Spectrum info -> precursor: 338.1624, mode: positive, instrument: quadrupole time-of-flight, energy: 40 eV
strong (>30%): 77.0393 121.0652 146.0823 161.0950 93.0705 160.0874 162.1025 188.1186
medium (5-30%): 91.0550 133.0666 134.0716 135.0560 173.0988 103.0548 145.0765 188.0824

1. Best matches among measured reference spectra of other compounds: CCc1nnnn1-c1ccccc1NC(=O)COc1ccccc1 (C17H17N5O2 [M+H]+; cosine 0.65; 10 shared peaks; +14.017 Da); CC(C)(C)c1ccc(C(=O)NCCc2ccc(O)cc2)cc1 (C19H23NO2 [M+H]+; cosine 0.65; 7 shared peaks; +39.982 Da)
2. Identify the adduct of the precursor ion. [M+H]+
3. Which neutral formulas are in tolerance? C18H19N5O2 (+3.7 ppm), C15H23N5O2S (-6.3 ppm), C13H19F4N5O (+7.6 ppm), C11H24FN7S2 (+9.7 ppm); 35 CHNOPSFCl formulas within 10 ppm
4. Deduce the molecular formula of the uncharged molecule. C18H19N5O2
5. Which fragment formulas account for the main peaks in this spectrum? 133.0666 C9H9O+, 121.0652 C8H9O+, 103.0548 C8H7+, 93.0705 C7H9+, 91.0550 C7H7+, 77.0393 C6H5+
6. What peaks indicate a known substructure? 77.0393 = phenyl
7. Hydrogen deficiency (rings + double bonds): 12
8. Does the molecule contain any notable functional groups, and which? amide; benzene ring
9. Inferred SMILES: CCc1nnnn1-c1ccccc1NC(=O)C(C)Oc1ccccc1
